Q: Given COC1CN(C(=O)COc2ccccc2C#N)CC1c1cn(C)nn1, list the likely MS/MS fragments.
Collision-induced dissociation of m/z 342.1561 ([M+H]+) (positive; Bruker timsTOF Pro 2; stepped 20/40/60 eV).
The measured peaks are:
# > 30 %
94.0653, 107.0607, 149.0712, 160.0397, 183.1245, 209.1041, 342.1568
# 5–30 %
80.0496, 102.0339, 132.0448, 163.0928, 164.0949
CCS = 175.7
